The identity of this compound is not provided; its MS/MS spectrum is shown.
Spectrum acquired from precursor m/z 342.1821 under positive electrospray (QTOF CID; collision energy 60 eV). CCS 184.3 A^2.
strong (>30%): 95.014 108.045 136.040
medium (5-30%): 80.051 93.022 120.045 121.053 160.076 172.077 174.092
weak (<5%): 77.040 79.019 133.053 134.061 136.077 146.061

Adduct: [M+H]+
Formula: C19H23N3O3
Smiles: COc1ccc(C(=O)NCC2CCN(c3ccccc3OC)C2)cn1
